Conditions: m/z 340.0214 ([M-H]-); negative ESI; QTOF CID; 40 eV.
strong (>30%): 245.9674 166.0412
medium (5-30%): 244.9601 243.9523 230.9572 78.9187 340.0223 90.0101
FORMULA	C15H12BrN5
NAME	8-bromo-4-{[(1-methyl-1H-pyrazol-4-yl)methyl]amino}quinoline-3-carbonitrile
SMILES	n1cc(CNc2c(C#N)cnc3c(Br)cccc23)cn1C
